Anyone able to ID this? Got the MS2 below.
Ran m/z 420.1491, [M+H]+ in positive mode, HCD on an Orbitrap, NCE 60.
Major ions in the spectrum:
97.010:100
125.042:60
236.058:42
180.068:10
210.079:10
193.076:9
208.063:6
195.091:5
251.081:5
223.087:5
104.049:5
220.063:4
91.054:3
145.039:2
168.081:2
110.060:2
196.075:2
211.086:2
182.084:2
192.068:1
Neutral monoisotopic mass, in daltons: 419.1416. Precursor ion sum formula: C22H22N5O2S+. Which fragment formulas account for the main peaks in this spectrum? 125.042 C7H9S+, 97.010 C5H5S+, 91.054 C7H7+. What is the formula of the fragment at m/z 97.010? C5H5S+. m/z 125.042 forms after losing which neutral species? C15H13N5O2. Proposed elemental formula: C22H21N5O2S. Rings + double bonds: 15. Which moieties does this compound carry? amide; methoxy; benzene ring; pyridine; thiophene. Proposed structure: CCC(NC(=O)c1nnn(-c2ccccc2OC)c1-c1ccccn1)c1cccs1.
